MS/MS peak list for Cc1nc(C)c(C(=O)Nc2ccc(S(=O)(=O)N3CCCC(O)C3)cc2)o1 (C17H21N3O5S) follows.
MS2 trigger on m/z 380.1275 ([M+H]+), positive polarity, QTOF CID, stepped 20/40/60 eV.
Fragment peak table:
> 30 %: m/z 215.0817, 279.0433, 362.1173, 124.0395
5–30 %: m/z 380.1279, 84.0814, 96.0449, 146.0604, 174.0552, 117.0573, 118.0650, 231.0770, 93.0341, 91.0547
≤ 5 %: m/z 217.0968, 68.0502
Ion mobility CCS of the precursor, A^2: 195.4
